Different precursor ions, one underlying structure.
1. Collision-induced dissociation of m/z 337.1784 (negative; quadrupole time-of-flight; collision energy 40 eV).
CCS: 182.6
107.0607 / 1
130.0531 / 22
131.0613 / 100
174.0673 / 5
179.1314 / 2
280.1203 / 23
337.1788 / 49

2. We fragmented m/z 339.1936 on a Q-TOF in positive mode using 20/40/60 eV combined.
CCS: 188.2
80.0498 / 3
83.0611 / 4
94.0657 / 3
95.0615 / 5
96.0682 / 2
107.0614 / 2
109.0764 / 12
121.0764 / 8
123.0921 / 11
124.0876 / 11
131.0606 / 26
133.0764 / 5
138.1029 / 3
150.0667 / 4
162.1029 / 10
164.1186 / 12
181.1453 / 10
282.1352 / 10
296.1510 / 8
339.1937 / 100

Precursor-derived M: 338.1857 from 337.1784 as [M-H]-; 338.1863 from 339.1936 as [M+H]+.
Which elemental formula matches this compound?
C18H22N6O
What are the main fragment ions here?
from the [M-H]- precursor, 280.1203 C15H14N5O-; 174.0673 C9H8N3O-; 131.0613 C8H7N2-; 130.0531 C8H6N2-
2D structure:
CN1CC(NC(=O)Cc2ccc3[nH]ncc3c2)C(c2cncn2C)C1
